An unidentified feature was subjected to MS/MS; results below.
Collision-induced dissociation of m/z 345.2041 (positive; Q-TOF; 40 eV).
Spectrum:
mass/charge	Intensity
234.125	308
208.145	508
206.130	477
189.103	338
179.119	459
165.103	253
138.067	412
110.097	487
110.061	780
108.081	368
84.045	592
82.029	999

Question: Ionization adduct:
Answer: [M+H]+
Question: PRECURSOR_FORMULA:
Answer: C17H25N6O2+
Question: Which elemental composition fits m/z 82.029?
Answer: C4H4NO+
Question: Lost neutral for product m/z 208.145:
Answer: C6H7N3O
Question: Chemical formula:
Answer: C17H24N6O2
Question: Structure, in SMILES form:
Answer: CCc1nnc(C23CCCC2CN(C(=O)c2c(C)nnn2CC)C3)o1
